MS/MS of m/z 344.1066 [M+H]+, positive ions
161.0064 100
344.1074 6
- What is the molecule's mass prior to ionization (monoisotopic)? 343.0991
- Deduce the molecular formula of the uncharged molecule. C17H17N3O3S
- functional_groups: amide, methoxy, benzene ring, pyrrolidine, thiophene
- What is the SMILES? COC1CC(c2nc(C)no2)N(C(=O)c2ccc3sccc3c2)C1
- Which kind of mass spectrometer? Bruker timsTOF Pro 2
- CE: 20 eV
- CCS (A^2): 179.1
